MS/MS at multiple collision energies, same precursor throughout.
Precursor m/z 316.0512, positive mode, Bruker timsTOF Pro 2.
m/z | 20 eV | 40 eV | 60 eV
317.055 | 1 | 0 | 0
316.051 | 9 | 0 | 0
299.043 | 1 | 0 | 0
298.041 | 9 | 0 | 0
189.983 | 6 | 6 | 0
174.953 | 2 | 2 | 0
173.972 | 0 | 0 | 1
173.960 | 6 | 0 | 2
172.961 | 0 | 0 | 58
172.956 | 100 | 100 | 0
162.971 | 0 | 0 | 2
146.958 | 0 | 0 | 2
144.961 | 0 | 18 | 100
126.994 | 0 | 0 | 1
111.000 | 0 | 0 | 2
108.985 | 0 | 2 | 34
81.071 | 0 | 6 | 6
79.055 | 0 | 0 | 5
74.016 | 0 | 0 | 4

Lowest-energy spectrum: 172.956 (C7H3Cl2O+) on top. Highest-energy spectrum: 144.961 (C6H3Cl2+) on top.
- Precursor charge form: [M+H]+
- What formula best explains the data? C14H15Cl2NO3
- In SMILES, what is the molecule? O=C(NC1CCC(C(=O)O)CC1)c1cccc(Cl)c1Cl
- So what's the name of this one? 4-(2,3-dichlorobenzamido)cyclohexane-1-carboxylic acid
